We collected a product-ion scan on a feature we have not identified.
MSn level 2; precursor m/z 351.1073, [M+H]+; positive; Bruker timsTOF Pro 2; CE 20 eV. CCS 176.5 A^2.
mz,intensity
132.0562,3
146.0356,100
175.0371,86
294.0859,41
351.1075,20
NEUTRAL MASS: 350.0991
PRECURSOR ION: C16H14F3N4O2+
FRAGMENTS: 175.0371 C8H6F3O+
FORMULA: C16H13F3N4O2
RDBE: 11
GROUPS: amide, benzene ring, pyrazole, pyrimidine, trifluoromethyl
SMILES: CN(Cc1ccc(OC(F)(F)F)cc1)C(=O)c1cnn2cccnc12
